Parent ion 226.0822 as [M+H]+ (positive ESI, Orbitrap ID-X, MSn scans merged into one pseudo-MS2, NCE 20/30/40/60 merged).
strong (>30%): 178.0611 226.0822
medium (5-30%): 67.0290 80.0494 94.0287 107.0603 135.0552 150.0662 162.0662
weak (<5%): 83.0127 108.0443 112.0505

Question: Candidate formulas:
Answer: C9H11N3O4 (-0.1 ppm), C7H13F2N3OS (+0.8 ppm), C9H17ClFNS (-2.2 ppm)
Question: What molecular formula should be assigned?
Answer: C9H11N3O4
Question: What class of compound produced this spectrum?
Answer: Ethers
Question: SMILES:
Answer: N=c1ccn2c(n1)OC1C(O)C(CO)OC12
